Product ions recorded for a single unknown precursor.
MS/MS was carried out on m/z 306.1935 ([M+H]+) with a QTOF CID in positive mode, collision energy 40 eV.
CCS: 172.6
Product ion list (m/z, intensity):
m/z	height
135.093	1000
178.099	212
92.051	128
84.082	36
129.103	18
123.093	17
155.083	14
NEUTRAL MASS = 305.1852
PRECURSOR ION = C15H24N5O2+
FRAGMENTS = 178.099 C9H12N3O+, 135.093 C8H11N2+, 92.051 C6H6N+, 84.082 C5H10N+
FORMULA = C15H23N5O2
RDBE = 7
GROUPS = lactam; urea; pyridine
SMILES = CN(C)c1ncccc1CNC(=O)NC1CCCCNC1=O
